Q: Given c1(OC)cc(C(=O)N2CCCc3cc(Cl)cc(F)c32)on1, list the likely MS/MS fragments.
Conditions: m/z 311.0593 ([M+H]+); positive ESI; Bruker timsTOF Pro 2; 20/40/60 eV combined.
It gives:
DOMINANT (above 30% of base peak): m/z 126.019 / 311.060
INTERMEDIATE (5-30%): m/z 70.029 / 135.048 / 148.056 / 149.064 / 170.017 / 177.059 / 183.996 / 184.032 / 185.040 / 212.028
MINOR (below 5%): m/z 83.001 / 98.024 / 159.048
CCS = 164.6
